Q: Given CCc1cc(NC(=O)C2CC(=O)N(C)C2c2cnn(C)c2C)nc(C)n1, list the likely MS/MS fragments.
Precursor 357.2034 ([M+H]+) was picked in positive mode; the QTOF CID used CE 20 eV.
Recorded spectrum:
138.103, 268 / 139.087, 20 / 164.083, 1000
192.113, 38 / 194.130, 458 / 220.109, 184
261.135, 56 / 316.176, 24 / 326.162, 35
357.204, 789
